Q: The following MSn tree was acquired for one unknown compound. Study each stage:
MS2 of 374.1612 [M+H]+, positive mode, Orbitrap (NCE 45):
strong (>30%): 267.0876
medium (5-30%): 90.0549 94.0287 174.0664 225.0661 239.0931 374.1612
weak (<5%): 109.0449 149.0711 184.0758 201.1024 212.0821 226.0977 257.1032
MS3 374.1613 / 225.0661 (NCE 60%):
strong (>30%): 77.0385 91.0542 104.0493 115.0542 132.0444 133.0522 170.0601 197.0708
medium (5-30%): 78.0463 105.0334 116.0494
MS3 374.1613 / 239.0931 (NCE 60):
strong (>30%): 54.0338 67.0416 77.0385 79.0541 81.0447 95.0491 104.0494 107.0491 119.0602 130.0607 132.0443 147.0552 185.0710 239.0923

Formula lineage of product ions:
C21H20N5O2+, minus C8H9NO gives C13H11N4O+
What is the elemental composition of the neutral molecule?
C21H19N5O2
Elucidated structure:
Cc1ccc2oc(Nc3ncc(C(=O)Nc4ccccc4C)c(C)n3)nc2c1
